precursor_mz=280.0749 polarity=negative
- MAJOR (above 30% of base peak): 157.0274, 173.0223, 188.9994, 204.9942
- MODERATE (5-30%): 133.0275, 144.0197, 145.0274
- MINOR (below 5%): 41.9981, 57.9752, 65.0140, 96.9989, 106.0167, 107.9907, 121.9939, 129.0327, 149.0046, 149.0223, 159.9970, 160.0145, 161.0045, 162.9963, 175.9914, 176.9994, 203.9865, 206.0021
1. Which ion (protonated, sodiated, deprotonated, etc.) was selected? [M-H]-
2. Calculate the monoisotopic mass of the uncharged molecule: 281.0834
3. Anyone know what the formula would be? C12H15N3O3S
4. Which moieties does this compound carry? methoxy; carbamate; benzene ring; imidazole
5. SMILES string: c1cc2nc(NC(=O)OC)[nH]c2cc1[S+]([O-])CCC
6. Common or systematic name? Ricobendazole
7. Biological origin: Penicillium solitum
8. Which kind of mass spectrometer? Orbitrap ID-X
9. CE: 60% (normalized)
